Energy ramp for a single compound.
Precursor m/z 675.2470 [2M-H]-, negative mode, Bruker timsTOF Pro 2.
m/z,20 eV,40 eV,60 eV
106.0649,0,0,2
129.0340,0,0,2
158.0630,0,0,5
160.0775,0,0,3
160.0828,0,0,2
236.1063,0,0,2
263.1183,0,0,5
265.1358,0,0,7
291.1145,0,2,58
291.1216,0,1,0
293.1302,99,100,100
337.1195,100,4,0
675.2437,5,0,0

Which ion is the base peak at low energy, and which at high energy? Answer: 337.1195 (C19H17N2O4-) and 293.1302 (C18H17N2O2-), respectively.
FORMULA: C19H18N2O4
SMILES: CN1C(=O)CCc2cc(C(=O)Nc3cccc(CC(=O)O)c3)ccc21
